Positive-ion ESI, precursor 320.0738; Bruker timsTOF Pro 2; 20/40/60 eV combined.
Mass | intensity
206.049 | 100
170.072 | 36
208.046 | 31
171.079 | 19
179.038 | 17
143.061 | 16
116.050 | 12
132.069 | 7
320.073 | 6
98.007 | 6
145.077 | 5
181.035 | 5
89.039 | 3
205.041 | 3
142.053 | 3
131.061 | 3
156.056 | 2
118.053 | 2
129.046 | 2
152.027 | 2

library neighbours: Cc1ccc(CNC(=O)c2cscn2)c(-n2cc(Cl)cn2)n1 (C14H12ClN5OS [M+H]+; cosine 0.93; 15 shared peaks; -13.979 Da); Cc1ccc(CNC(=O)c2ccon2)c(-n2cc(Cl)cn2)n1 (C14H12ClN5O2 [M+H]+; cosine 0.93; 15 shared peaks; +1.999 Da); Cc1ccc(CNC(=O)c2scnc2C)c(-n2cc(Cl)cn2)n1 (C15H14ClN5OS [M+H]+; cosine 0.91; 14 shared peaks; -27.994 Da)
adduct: [M+H]+
candidate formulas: C14H14ClN5S (+2.1 ppm), C9H20ClFN3O2PS (-6.6 ppm), C16H15Cl2N3 (+7.0 ppm), C8H19Cl2N5O2S (+9.0 ppm), C11H10ClN9O (-9.9 ppm); 70 CHNOPSFCl formulas within 10 ppm
formula: C14H14ClN5S
smiles: Cc1ccc(CNCc2cncs2)c(-n2cc(Cl)cn2)n1
